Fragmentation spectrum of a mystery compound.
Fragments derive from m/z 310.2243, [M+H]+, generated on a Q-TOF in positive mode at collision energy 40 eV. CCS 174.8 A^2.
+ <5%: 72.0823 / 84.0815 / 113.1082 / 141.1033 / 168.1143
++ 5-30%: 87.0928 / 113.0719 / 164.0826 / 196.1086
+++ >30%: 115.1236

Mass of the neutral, [M+H]+ basis: 310.2243 - 1.0073 = 309.2170 Da
Within 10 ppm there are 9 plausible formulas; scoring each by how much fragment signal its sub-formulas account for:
C15H27N5O2 +1.8 ppm, 100%
C12H28FN5O3 -1.9 ppm, 90%
C10H28ClN9 +4.5 ppm, 92%
The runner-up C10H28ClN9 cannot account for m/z 113.0719, which C15H27N5O2 explains as C5H9N2O+.
Final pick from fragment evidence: C15H27N5O2, at +1.8 ppm, RDBE 5.
Assigned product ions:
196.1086 C9H14N3O2+, loss of C6H14N2
164.0826 C8H10N3O+, loss of C7H18N2O
115.1236 C6H15N2+, loss of C9H13N3O2
113.0719 C5H9N2O+, loss of C10H19N3O
87.0928 C4H11N2+, loss of C11H17N3O2
Likely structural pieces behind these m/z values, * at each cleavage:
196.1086 *C(=O)Nc1c(C)nn(CCOC)c1C
164.0826 *CCn1nc(C)c(NC(*)=O)c1C
115.1236 *N1CCCN(C)CC1
These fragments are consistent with N-[1-(2-methoxyethyl)-3,5-dimethyl-1H-pyrazol-4-yl]-4-methyl-1,4-diazepane-1-carboxamide, C15H27N5O2 (Cc1nn(CCOC)c(C)c1NC(=O)N1CCCN(C)CC1).
